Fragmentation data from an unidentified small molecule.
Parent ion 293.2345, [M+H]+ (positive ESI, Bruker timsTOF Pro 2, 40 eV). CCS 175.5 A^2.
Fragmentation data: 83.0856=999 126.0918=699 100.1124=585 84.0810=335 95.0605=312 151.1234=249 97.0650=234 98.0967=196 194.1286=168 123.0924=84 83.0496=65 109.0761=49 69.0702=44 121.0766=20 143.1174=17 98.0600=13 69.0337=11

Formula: C16H28N4O
Smiles: CC(C)C(CNC(=O)N1CCC(C)(C)C1)c1ccnn1C
Name: 3,3-dimethyl-N-[3-methyl-2-(1-methyl-1H-pyrazol-5-yl)butyl]pyrrolidine-1-carboxamide
